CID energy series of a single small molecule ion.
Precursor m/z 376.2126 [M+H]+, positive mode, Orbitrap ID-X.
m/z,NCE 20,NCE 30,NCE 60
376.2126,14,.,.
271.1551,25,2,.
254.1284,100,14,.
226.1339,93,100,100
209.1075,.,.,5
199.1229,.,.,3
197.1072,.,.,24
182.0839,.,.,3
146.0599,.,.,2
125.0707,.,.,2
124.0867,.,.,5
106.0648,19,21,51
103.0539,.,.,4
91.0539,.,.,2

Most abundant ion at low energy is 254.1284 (C15H16N3O+); at high energy it is 226.1339 (C14H16N3+).
1. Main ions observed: 271.1551 C15H19N4O+, 254.1284 C15H16N3O+, 226.1339 C14H16N3+, 197.1072 C13H13N2+, 106.0648 C7H8N+
2. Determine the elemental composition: C22H25N5O
3. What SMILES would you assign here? O=C(NCCc1ccncc1)C(Cc1ccccc1)Nc1nc(C)cc(C)n1
